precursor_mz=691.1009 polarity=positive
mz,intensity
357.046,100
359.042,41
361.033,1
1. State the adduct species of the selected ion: [2M+Na]+
2. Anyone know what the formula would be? C13H16ClFN2O3S
3. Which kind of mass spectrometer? Bruker timsTOF Pro 2
4. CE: 40 eV
5. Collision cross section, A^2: 248.2
